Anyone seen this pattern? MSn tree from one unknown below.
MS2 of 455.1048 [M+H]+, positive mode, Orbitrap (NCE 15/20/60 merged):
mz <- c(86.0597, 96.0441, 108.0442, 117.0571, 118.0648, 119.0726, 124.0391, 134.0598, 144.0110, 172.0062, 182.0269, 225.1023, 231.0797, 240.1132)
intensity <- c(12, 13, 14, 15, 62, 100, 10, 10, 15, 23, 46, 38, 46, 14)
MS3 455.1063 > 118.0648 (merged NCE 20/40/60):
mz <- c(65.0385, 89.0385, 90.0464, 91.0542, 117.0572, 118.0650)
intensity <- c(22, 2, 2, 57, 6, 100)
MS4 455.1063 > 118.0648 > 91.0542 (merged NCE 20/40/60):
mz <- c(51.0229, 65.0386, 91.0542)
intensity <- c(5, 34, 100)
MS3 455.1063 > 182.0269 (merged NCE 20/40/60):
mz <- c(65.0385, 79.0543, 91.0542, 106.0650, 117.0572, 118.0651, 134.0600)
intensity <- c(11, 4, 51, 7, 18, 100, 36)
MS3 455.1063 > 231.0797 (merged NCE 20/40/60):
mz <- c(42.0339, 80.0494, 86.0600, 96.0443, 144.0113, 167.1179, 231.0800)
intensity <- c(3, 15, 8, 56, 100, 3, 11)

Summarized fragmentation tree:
C18H23N4O6S2+ -(C10H15N3O6S2)-> C8H8N+ -(CHN)-> C7H7+
C18H23N4O6S2+ -(C10H15N3O4S)-> C8H8NO2S+
C18H23N4O6S2+ -(C9H8N2O3S)-> C9H15N2O3S+
formula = C18H22N4O6S2
smiles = c1ccc2c(c1)CCN2S(=O)(=O)NC(=O)c1cc(S(=O)(=O)N2CCOCC2)cn1C
